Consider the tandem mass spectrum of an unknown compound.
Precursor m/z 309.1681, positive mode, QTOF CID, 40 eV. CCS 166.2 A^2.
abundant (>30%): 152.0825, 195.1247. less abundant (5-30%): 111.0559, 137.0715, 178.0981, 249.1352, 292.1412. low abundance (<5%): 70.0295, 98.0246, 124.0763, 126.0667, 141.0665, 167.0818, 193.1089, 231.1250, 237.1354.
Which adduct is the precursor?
[M+H]+
What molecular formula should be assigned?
C13H20N6O3
Suggested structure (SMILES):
COc1cc(N2CCN(C(=O)CCNC(N)=O)CC2)ncn1
